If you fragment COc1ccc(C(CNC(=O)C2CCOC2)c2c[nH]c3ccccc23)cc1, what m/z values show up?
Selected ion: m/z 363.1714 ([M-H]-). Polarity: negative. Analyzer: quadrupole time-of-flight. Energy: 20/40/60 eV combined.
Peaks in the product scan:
**intense [above 30% of base peak]** 220.077 [C15H10NO-] 363.172 [C22H23N2O3-]
**moderate [5-30%]** 114.056 [C5H8NO2-] 236.108 [C16H14NO-]
**faint [below 5%]** 84.046 [C4H6NO-]
Collision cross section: 194.7
